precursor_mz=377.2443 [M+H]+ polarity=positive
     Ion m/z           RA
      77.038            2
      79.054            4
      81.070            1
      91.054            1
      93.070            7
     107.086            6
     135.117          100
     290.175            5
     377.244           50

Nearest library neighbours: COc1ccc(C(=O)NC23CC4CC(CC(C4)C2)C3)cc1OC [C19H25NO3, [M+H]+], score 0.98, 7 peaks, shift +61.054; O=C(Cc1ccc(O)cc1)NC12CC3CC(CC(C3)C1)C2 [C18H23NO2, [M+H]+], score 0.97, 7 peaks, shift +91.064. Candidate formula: C21H32N2O4. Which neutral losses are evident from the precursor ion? C4H9NO (morpholine) to 290.175. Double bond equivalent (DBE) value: 7. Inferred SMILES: O=C(C(C(=O)N1CCOCC1)C12CC3CC(CC(C3)C1)C2)N1CCOCC1. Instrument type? Bruker timsTOF Pro 2. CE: stepped 20/40/60 eV. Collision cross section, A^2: 188.6.
